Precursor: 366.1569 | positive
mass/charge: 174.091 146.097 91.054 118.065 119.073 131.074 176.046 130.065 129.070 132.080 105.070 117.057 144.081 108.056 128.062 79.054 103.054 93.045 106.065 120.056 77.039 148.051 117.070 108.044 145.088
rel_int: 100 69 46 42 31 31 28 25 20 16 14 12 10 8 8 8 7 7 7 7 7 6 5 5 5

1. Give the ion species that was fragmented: [M+H]+
2. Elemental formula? C19H19N5O3
3. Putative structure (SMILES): Cn1ncc2c(O)c(C(=O)NCc3cccc(N4CCCC4=O)c3)cnc21
4. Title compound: 4-hydroxy-1-methyl-N-{[3-(2-oxopyrrolidin-1-yl)phenyl]methyl}-1H-pyrazolo[3,4-b]pyridine-5-carboxamide
5. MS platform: Bruker timsTOF Pro 2
6. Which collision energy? 60 eV
7. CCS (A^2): 180.8
